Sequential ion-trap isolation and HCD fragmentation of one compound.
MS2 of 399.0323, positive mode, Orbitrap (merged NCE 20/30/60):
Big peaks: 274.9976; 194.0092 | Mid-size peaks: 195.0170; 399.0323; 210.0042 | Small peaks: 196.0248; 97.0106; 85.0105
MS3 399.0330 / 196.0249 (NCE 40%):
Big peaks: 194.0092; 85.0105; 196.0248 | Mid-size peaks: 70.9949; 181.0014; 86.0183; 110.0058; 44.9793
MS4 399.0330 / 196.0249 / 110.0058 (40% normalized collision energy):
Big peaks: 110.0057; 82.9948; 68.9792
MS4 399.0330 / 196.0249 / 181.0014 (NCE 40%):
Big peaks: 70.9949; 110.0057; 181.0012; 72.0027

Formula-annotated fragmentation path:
C16H19N2O2S4+, minus C7H9NO2S2 gives C9H10NS2+, minus C4H6S gives C5H4NS+
C16H19N2O2S4+, minus C7H9NO2S2 gives C9H10NS2+, minus CH3 gives C8H7NS2+
Q: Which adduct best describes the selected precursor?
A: [M+H]+
Q: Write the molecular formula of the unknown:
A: C16H18N2O2S4
Q: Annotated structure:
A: CCc1csc(-c2ccc(S(=O)(=O)NC(CC)c3cccs3)s2)n1
Q: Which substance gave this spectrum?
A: 5-(4-ETHYL-1,3-THIAZOL-2-YL)-N-[1-(THIOPHEN-2-YL)PROPYL]THIOPHENE-2-SULFONAMIDE
